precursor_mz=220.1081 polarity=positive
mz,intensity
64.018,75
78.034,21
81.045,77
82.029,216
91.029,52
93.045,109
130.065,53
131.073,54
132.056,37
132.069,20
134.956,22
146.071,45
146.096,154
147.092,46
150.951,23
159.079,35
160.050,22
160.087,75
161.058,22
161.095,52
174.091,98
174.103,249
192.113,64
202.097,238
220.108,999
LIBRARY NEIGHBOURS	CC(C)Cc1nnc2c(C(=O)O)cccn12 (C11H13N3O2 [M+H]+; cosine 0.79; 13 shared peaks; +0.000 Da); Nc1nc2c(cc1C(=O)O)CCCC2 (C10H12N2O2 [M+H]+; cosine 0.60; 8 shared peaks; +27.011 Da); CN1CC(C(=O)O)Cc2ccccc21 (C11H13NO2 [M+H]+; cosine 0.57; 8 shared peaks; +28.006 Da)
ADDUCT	[M+H]+
NEUTRAL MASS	219.1008
FORMULA	C11H13N3O2
PRECURSOR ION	C11H14N3O2+
NEUTRAL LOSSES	H2O (water) to 202.097, CO (carbon monoxide) to 192.113, CH2O2 (formic acid (or H2O + CO)) to 174.103
SMILES	c1cc(C)n(-c2c(C(=O)O)cnn2C)c1C
INSTRUMENT	Orbitrap ID-X, MSn scans merged into one pseudo-MS2
COLLISION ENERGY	merged NCE 20/40/45/60
